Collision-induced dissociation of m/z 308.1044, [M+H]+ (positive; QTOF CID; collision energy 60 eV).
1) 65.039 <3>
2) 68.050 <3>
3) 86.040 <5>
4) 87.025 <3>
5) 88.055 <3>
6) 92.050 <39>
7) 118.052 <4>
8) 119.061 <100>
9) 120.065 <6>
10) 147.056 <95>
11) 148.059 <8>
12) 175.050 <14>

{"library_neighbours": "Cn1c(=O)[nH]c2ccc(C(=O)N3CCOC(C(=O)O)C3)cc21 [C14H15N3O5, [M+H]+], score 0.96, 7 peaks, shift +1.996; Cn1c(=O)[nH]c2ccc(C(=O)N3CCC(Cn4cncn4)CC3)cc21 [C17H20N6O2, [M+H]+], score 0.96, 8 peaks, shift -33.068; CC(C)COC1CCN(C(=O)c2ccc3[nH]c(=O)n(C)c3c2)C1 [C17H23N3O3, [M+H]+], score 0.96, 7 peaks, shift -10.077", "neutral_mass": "307.0968", "formula": "C14H14FN3O4", "smiles": "Cn1c(=O)[nH]c2ccc(C(=O)N3CCC(F)(C(=O)O)C3)cc21"}
